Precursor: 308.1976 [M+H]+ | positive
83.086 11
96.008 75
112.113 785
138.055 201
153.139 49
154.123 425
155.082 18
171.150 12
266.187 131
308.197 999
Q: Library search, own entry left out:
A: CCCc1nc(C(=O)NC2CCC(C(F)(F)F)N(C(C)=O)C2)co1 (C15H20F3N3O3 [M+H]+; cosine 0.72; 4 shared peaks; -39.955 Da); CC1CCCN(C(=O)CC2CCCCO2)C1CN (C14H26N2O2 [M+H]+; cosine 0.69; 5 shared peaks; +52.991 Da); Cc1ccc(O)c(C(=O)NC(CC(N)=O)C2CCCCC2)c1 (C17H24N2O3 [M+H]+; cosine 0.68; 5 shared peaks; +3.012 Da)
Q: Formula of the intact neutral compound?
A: C16H25N3O3
Q: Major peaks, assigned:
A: 266.187 C14H24N3O2+; 154.123 C9H16NO+; 138.055 C7H8NO2+; 112.113 C7H14N+; 96.008 C4H2NO2+
Q: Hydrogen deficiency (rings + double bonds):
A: 6
Q: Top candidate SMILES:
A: CC(=O)N1CCC(NC(=O)c2conc2C(C)C)C(C)(C)C1
Q: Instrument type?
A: Bruker timsTOF Pro 2
Q: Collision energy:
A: 20 eV
Q: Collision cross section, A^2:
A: 182.0
